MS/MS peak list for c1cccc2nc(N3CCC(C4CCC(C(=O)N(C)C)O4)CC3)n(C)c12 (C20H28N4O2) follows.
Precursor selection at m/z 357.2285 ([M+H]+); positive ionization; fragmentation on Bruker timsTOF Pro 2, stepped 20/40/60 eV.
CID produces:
# major [> 30 %]
160.087	357.229
# moderate [5–30 %]
256.181	284.176
# minor [≤ 5 %]
119.061	132.068	146.076	174.103
Ion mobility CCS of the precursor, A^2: 182.7
